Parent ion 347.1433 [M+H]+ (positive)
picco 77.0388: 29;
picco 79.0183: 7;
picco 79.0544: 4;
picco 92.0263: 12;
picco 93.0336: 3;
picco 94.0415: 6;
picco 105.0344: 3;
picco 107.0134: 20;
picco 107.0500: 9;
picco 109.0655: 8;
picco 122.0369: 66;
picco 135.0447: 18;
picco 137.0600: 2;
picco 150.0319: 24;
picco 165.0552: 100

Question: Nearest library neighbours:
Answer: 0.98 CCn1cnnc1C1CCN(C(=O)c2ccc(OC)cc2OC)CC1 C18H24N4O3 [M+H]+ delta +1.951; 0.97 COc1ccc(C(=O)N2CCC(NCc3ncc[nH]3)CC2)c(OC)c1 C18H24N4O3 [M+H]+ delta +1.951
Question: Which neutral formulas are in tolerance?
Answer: C11H28ClN4O2PS (+0.3 ppm), C18H22N2O3S (+2.6 ppm), C17H27ClO3S (-2.7 ppm), C16H19FN6S (-4.5 ppm), C13H26ClF2N2O2P (-8.2 ppm); 79 CHNOPSFCl formulas within 10 ppm
Question: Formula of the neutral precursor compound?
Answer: C18H22N2O3S
Question: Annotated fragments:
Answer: 165.0552 C9H9O3+, 122.0369 C7H6O2+, 77.0388 C6H5+
Question: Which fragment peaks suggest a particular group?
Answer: 135.0447 = methylenedioxybenzyl or methoxybenzoyl, 105.0344 = benzoyl, 77.0388 = phenyl
Question: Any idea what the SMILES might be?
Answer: C1C(c2nc(C)cs2)CCCN1C(=O)c1ccc(OC)cc1OC
Question: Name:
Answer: 1-(2,4-dimethoxybenzoyl)-3-(4-methyl-1,3-thiazol-2-yl)piperidine
Question: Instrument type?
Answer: Bruker timsTOF Pro 2
Question: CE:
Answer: 60 eV
Question: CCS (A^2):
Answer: 178.2
